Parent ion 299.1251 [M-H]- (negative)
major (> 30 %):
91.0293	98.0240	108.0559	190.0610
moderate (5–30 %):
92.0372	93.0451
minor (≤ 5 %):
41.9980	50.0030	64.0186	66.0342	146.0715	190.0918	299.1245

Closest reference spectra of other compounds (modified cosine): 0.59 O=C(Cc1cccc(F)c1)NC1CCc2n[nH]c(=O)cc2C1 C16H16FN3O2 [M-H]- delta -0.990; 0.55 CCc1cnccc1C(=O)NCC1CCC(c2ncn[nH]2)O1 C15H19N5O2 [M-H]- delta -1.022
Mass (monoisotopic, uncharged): 300.1335
Elemental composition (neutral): C14H16N6O2
Formula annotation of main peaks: 190.0610 C9H8N3O2-; 108.0559 C5H6N3-; 98.0240 C4H4NO2-; 93.0451 C5H5N2-; 91.0293 C5H3N2-
DBE: 10
Which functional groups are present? amide
Propose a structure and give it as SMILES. O=C(CCC(=O)NN=Cc1ccc[nH]1)NN=Cc1ccc[nH]1
Structure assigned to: N'1,N'4-bis(1H-pyrrol-2-ylmethylene)succinohydrazide
Which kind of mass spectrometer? Orbitrap ID-X
Collision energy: stepped or merged NCE 15/20/60
